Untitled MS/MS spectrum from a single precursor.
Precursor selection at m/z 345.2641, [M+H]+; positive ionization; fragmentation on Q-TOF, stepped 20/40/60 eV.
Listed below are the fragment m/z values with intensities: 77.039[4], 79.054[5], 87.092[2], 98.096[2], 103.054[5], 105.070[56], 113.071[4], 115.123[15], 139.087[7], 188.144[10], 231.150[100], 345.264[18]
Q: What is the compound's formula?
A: C20H32N4O
Q: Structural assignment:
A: CN(C)C1CCN(C(=O)NC2CCN(CCc3ccccc3)CC2)C1
